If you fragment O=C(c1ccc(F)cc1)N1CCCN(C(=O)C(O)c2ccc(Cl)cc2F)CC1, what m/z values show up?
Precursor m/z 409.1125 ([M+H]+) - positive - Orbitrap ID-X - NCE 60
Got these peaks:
tall [> 30 %]	123.0237
medium [5–30 %]	98.0835 113.0394 143.0055
short [≤ 5 %]	192.0817 166.0660 97.0757
